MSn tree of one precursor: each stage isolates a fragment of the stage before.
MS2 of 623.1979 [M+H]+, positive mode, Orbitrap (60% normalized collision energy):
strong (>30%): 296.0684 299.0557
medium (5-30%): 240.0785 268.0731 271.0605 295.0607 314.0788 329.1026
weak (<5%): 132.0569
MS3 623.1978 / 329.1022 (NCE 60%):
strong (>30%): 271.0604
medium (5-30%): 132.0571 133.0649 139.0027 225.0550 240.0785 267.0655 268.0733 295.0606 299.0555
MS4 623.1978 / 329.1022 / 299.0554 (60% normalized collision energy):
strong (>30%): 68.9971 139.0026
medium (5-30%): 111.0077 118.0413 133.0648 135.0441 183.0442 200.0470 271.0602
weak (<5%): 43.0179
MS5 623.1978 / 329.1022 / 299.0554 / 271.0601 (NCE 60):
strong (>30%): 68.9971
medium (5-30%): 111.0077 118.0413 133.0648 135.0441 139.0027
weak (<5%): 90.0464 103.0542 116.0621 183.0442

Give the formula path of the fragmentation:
C29H35O15+, minus C11H18O9 gives C18H17O6+, minus C2H6 gives C16H11O6+, minus CO gives C15H11O5+
Question: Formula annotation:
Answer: C29H34O15
Question: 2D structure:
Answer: c1(-c2ccc(OC)cc2)coc2c(OC)c(OC)cc(OC3OC(CO)C(O)C(O)C3OC3OCC(O)C(O)C3O)c2c1=O
